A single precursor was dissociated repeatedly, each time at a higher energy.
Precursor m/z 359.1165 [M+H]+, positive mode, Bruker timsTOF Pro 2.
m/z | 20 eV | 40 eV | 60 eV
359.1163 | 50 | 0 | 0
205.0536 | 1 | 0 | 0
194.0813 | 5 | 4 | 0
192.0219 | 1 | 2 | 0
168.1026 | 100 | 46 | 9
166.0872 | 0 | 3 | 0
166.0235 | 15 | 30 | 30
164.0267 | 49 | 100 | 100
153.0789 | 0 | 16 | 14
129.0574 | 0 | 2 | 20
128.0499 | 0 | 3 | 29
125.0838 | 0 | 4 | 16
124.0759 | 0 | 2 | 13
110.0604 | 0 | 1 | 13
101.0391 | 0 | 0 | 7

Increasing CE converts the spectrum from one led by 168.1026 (C9H14NO2+) to one led by 164.0267 (C9H7ClN+).
Q: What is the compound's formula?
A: C19H19ClN2O3
Q: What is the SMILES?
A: COc1cc(OC)cc(N(C)C(=O)Cc2c[nH]c3ccc(Cl)cc23)c1
